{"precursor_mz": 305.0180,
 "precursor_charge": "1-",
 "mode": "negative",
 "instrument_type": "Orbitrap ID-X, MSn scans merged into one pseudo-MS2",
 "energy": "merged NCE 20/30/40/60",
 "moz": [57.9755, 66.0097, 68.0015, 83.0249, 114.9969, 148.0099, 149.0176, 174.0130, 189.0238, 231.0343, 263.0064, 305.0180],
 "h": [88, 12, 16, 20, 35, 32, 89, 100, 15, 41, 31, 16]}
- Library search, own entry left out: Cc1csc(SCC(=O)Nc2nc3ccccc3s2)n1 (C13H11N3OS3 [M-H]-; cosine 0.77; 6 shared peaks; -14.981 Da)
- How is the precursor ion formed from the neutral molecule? [M-H]-
- Exact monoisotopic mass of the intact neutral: 306.0245
- Possible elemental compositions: C9H11N2O8P (-0.1 ppm), C12H10N4O2S2 (+2.5 ppm), C10H7N6O4P (-4.5 ppm); 41 CHNOPSFCl formulas within 5 ppm
- Which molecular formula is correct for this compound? C12H10N4O2S2
- Formula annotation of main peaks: 149.0176 C7H5N2S-, 114.9969 C3H3N2OS-, 57.9755 CNS-
- Substructure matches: amide; thioether; benzene ring; thiazole
- Please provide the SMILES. Cc1nnc(SCC(=O)Nc2nc3ccccc3s2)o1
- Known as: N-(1,3-benzothiazol-2-yl)-2-[(5-methyl-1,3,4-oxadiazol-2-yl)sulfanyl]acetamide
